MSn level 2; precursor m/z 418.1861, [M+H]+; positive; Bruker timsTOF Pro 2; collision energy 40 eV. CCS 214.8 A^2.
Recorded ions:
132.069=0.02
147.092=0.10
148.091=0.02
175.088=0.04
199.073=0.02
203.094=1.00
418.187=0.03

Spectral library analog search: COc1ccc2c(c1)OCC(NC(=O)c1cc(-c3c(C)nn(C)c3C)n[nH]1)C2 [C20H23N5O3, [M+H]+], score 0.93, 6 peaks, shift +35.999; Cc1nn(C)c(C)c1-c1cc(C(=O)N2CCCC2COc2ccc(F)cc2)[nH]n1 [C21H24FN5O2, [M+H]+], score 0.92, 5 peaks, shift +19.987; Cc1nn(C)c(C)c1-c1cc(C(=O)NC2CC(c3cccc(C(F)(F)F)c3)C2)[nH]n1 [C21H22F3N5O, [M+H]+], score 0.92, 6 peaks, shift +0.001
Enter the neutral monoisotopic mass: 417.1776
What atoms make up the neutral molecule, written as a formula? C21H22F3N5O
Best-matching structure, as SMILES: c1(C(F)(F)F)ccc(C2CC(NC(=O)c3cc(-c4c(C)nn(C)c4C)n[nH]3)C2)cc1
